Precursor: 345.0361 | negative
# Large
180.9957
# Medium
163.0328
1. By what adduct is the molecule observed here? [M-H]-
2. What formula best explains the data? C16H14N2O3S2
3. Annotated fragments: 180.9957 C8H5O3S-, 163.0328 C8H7N2S-
4. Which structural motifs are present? amide, sulfone, benzene ring, thiazole
5. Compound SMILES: Cc1nc2cc(NC(=O)c3ccccc3S(C)(=O)=O)ccc2s1
6. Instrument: Orbitrap ID-X
7. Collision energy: 20% (normalized)
